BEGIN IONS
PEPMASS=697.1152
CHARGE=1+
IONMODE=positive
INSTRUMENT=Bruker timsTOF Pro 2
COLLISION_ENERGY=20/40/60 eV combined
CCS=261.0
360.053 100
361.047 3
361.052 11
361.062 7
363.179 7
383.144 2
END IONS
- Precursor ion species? [2M+Na]+
- What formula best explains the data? C16H11N5O2S
- How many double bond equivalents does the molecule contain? 14
